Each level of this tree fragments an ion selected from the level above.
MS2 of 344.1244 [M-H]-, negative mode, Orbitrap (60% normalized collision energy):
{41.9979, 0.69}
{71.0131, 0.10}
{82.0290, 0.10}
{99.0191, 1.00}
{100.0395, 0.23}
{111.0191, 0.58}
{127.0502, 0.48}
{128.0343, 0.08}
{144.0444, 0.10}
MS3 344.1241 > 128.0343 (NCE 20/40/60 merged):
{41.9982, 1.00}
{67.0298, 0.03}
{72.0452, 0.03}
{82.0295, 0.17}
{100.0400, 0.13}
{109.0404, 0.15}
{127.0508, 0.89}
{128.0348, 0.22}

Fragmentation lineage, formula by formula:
C17H18N3O5- -(C12H12N2O2)-> C5H6NO3-
1. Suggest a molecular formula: C17H19N3O5
2. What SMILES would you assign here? COc1ccc2[nH]cc(CCN3C(=O)NC(CCC(=O)O)C3=O)c2c1
